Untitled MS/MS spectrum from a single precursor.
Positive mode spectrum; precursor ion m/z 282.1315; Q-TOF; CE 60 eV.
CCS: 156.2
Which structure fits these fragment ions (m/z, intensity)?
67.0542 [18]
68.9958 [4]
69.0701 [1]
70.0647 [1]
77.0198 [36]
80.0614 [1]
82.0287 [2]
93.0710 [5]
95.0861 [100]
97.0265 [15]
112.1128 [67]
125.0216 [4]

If [M+H]+ is correct, the neutral compound is 282.1315 - 1.0073 = 281.1242 Da.
Mass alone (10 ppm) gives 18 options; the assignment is C12H18F3NO3, error +1.2 ppm, RDBE 3.
Main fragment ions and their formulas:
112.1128 C7H14N+, loss of C5H5F3O3
97.0265 C3H4F3+, loss of C9H15NO3
95.0861 C7H11+, loss of C5H8F3NO3
77.0198 C3H3F2+, loss of C9H16FNO3
67.0542 C5H7+, loss of C7H12F3NO3
Portions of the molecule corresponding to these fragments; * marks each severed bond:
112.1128 *NC1(*)CCC(C)CC1
97.0265 *CCC(F)(F)F
95.0861 *C1(*)CCC(C)CC1
Pretty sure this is CC1CCC(NC(=O)CCC(F)(F)F)(C(=O)O)CC1 - formula checks out as C12H18F3NO3.
